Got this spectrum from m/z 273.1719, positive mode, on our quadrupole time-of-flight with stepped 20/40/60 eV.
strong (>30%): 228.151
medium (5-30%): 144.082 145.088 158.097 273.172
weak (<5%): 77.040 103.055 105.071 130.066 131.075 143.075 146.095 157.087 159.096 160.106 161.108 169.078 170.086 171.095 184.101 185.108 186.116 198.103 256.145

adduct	[M+H]+
formula	C15H20N4O
smiles	Cc1cc(C)cc(-n2nc(NC(C)C(N)=O)cc2C)c1
name	2-{[1-(3,5-dimethylphenyl)-5-methyl-1H-pyrazol-3-yl]amino}propanamide
